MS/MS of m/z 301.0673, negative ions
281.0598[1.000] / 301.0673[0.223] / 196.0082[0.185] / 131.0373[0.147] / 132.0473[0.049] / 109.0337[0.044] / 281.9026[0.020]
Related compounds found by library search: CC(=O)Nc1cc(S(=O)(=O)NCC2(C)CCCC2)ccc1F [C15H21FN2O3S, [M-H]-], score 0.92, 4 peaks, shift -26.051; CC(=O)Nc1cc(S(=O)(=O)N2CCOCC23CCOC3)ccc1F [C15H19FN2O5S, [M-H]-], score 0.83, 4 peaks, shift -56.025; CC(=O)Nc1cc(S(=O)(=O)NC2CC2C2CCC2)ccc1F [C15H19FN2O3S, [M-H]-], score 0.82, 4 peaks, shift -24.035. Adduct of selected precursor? [M-H]-. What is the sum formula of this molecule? C12H15FN2O4S. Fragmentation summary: 281.0598 C12H13N2O4S-, 131.0373 C8H5NO-. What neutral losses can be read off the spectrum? FH (hydrogen fluoride) to 281.0598. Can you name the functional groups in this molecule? amide; sulfonamide; benzene ring; aryl fluoride. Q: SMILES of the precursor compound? CC(=O)Nc1cc(S(=O)(=O)NC2CCOC2)ccc1F. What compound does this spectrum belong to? N-{2-fluoro-5-[(oxolan-3-yl)sulfamoyl]phenyl}acetamide. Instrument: Bruker timsTOF Pro 2. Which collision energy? stepped 20/40/60 eV. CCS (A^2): 181.1.
